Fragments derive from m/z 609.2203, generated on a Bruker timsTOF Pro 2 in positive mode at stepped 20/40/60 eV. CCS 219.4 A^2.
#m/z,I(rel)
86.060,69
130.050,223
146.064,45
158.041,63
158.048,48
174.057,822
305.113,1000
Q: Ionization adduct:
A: [2M+H]+
Q: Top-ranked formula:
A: C15H16N2O5
Q: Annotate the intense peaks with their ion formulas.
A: 305.113 C15H17N2O5+, 174.057 C10H8NO2+, 158.048 C9H6N2O+, 130.050 C5H8NO3+, 86.060 C4H8NO+
Q: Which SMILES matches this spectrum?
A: COc1ccc2[nH]c(C(=O)N3CCOC(C(=O)O)C3)cc2c1
